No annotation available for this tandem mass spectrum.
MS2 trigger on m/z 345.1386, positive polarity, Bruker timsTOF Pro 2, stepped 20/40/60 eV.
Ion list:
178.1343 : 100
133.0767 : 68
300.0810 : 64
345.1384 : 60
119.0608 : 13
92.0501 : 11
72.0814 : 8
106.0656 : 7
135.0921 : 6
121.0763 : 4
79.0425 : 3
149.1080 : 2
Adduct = [M+H]+
Formula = C17H20N4O2S
Smiles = C(c1ccccn1)N(CCN(C)C)S(=O)(=O)c1ccc(C#N)cc1
